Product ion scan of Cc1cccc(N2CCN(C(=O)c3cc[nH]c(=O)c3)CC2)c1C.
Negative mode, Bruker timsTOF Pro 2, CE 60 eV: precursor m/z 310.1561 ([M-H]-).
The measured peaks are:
minor, ≤ 5 %: m/z 136.040 [C7H6NO2-], 118.030
intermediate, 5–30 %: m/z 159.057 [C9H7N2O-], 146.062, 133.040 [C7H5N2O-], 130.066 [C9H8N-], 122.024 [C6H4NO2-], 120.044, 119.026 [C6H3N2O-], 107.037
dominant, > 30 %: m/z 94.030 [C5H4NO-], 93.022 [C5H3NO-]
Ion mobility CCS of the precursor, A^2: 189.3
